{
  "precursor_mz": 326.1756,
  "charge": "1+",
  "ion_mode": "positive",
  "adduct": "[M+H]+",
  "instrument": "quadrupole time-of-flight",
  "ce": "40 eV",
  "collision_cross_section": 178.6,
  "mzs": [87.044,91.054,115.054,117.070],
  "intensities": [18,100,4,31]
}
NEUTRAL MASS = 325.1678
CANDIDATE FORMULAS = C20H23NO3 (+1.6 ppm), C14H25F2NO5 (-5.4 ppm), C18H20FN5 (-6.0 ppm); 30 CHNOPSFCl formulas within 10 ppm
FORMULA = C20H23NO3
FRAGMENTS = 117.070 C9H9+; 115.054 C9H7+; 91.054 C7H7+; 87.044 C4H7O2+
SMILES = O=C(NCC(Cc1ccccc1)c1ccccc1)C1COCCO1
NAME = N-(2,3-diphenylpropyl)-1,4-dioxane-2-carboxamide
